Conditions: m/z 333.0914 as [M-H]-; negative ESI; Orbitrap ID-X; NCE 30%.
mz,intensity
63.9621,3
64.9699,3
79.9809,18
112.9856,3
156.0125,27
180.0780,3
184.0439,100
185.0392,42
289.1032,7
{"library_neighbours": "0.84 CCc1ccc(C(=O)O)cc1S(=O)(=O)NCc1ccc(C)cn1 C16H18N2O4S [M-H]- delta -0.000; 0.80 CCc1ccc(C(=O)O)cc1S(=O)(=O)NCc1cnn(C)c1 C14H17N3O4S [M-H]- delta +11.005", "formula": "C16H18N2O4S", "precursor_ion": "C16H17N2O4S-", "fragments": "185.0392 C7H9N2O2S-; 184.0439 C8H10NO2S-; 156.0125 C6H6NO2S-", "smiles": "CCc1ccc(S(=O)(=O)NC(C)c2cccnc2)cc1C(=O)O"}
